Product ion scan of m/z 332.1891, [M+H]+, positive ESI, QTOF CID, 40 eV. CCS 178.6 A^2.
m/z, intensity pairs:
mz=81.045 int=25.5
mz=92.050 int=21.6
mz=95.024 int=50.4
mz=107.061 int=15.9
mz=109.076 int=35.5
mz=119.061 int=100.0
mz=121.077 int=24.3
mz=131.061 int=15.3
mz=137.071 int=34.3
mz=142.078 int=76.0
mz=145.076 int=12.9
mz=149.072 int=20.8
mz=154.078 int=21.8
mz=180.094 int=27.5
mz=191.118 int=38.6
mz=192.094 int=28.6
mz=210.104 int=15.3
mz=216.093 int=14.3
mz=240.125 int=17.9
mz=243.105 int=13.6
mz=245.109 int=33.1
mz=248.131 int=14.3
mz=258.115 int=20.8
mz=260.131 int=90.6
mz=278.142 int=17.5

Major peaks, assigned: 260.131 C13H15FN5+, 142.078 C6H9FN3+, 119.061 C7H7N2+
Label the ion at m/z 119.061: C7H7N2+
Lost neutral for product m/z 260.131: C4H8O
Elemental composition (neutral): C17H22FN5O
From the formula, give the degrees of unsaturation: 9
2D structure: CCc1ncnc(NC2CCOC2c2ccnn2CC2CC2)c1F
